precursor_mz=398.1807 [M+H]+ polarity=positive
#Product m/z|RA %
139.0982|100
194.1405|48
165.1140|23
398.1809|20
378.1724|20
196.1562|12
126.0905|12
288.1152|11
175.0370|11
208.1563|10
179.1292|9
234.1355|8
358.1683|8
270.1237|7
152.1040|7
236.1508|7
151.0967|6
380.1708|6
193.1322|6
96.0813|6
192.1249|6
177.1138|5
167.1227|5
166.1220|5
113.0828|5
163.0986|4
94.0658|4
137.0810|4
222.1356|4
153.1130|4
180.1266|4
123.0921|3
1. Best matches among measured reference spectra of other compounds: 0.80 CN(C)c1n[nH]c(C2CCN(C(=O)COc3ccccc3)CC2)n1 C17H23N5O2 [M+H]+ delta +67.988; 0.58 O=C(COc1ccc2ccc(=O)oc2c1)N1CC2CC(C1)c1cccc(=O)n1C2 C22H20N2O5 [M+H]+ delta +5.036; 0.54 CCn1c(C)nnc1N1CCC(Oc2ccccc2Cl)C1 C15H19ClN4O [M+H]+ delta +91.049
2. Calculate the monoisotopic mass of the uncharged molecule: 397.1726
3. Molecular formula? C18H22F3N5O2
4. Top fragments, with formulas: 378.1724 C18H22F2N5O2+; 196.1562 C9H18N5+; 194.1405 C9H16N5+; 179.1292 C9H15N4+; 175.0370 C8H6F3O+; 165.1140 C8H13N4+; 139.0982 C6H11N4+; 126.0905 C7H12NO+
5. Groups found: amide, benzene ring, piperidine, trifluoromethyl
6. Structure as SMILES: CN(C)c1n[nH]c(C2CCN(C(=O)COc3cccc(C(F)(F)F)c3)CC2)n1
7. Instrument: Bruker timsTOF Pro 2
8. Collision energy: 40 eV
9. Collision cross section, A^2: 179.0
